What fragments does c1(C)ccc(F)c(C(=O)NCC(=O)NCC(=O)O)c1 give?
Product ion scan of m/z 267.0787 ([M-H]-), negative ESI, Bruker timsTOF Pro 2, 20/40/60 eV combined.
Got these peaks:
peak_mz,Relative intensity,ion
113.0361,1.00,C4H5N2O2-
267.0790,0.38,C12H12FN2O4-
192.0468,0.33,C10H7FNO2-
74.0255,0.19,C2H4NO2-
146.0614,0.15,C9H8NO-
89.0403,0.15,
109.0461,0.14,C7H6F-
85.0420,0.05,C3H5N2O-
148.0570,0.05,C9H7FN-
203.0824,0.04,C11H11N2O2-
Ion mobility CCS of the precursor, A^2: 162.2
